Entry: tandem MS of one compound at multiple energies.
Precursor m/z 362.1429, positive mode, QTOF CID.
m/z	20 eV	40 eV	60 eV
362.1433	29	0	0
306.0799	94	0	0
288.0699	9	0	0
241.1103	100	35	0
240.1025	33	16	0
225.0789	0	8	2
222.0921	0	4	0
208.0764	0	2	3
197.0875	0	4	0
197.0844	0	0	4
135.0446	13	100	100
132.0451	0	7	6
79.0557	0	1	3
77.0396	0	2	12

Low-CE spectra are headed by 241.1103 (C15H15NO2+); high-CE spectra are headed by 135.0446 (C8H7O2+).
Q: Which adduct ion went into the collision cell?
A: [M+H]+
Q: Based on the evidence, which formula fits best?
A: C19H23NO4S
Q: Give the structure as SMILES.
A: COc1ccccc1C(=O)Nc1cccc(CS(=O)(=O)C(C)(C)C)c1
